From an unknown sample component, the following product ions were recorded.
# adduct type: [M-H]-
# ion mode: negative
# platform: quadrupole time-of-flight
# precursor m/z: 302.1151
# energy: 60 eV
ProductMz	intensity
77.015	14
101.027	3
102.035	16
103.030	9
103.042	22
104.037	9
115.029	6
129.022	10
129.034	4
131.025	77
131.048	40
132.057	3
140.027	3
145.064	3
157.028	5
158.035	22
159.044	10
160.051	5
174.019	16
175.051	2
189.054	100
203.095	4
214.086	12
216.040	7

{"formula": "C15H17N3O4", "smiles": "COC(=O)c1n[nH]c2ccc(NC(=O)CC3CCCO3)cc12"}
